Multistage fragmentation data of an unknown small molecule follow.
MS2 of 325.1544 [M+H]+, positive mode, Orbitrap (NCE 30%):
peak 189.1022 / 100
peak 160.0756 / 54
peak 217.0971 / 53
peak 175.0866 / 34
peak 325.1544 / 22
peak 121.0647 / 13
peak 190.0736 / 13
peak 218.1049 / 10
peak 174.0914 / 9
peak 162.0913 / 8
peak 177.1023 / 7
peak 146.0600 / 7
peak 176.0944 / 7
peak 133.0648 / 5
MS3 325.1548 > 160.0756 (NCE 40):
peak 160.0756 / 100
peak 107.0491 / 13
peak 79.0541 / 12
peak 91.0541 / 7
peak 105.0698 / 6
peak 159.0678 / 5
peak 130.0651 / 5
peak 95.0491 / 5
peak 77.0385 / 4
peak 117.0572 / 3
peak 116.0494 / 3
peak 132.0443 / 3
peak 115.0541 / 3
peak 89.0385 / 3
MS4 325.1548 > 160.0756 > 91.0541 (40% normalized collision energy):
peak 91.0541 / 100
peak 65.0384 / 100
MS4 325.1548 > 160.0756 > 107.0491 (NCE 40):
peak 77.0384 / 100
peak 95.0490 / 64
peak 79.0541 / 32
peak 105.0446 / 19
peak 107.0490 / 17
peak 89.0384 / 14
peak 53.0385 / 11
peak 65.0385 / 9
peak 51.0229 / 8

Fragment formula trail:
C19H21N2O3+ -(C9H11NO2)-> C10H10NO+ -(C3H3NO)-> C7H7+
C19H21N2O3+ -(C9H11NO2)-> C10H10NO+ -(C3H3N)-> C7H7O+
{"formula": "C19H20N2O3", "smiles": "Cc1ccc(OCC(=O)NN=C2CCOc3c(C)cccc32)cc1"}
